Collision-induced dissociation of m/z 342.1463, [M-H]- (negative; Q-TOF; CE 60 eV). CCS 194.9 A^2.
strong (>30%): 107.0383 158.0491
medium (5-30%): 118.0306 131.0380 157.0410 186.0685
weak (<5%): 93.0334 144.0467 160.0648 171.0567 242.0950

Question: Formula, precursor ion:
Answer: C18H20N3O4-
Question: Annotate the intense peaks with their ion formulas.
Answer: 158.0491 C9H6N2O-, 157.0410 C9H5N2O-, 107.0383 C6H5NO-
Question: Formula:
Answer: C18H21N3O4
Question: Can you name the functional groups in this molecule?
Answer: carboxylic acid, amide, methoxy, benzene ring, pyrazole
Question: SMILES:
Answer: COc1ccc(-n2ccc(CNC(=O)C3CCC(C(=O)O)C3)n2)cc1
